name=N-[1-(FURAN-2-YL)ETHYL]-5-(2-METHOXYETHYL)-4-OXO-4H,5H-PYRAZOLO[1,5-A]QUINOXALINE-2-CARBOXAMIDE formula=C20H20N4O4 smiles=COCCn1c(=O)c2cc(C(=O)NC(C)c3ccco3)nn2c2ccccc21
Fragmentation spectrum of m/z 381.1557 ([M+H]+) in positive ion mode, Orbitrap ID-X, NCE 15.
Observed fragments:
> 95.0484 <1000>
> 287.1134 <693> "C14H15N4O3+"
> 288.0975 <336>
> 313.1290 <261> "C16H17N4O3+"
> 270.0871 <151> "C14H12N3O3+"
> 303.1487 <52>
> 381.1551 <32> "C20H21N4O4+"
> 255.0870 <24> "C13H11N4O2+"
